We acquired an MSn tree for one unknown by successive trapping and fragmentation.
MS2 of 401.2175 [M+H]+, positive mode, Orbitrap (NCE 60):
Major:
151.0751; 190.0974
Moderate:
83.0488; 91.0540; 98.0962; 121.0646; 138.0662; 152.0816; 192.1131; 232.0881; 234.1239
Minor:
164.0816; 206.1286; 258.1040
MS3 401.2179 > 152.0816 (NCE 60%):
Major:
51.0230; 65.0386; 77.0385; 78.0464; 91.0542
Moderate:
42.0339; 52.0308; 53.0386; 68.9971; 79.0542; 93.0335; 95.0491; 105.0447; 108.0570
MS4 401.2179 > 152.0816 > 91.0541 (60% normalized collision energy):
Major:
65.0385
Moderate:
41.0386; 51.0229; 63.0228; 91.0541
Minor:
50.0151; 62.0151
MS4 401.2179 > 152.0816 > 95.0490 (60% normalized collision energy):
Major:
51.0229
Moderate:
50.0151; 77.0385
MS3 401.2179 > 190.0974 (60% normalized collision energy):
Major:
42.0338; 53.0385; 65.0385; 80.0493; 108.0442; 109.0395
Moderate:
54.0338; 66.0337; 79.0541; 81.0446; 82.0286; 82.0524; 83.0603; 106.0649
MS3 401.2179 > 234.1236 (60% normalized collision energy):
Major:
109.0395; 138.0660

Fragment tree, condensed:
C21H29N4O4+ -(C14H19NO3)-> C7H10N3O+ -(H3N3O)-> C7H7+
C21H29N4O4+ -(C14H19NO3)-> C7H10N3O+ -(CH3N3)-> C6H7O+
C21H29N4O4+ -(C11H17NO3)-> C10H12N3O+
C21H29N4O4+ -(C9H13NO2)-> C12H16N3O2+
formula: C21H28N4O4
name: N-[(3,5-DIMETHOXYPHENYL)METHYL]-2-[1-(2-METHOXYPYRIMIDIN-4-YL)PIPERIDIN-4-YL]ACETAMIDE
smiles: COc1cc(CNC(=O)CC2CCN(c3ccnc(OC)n3)CC2)cc(OC)c1
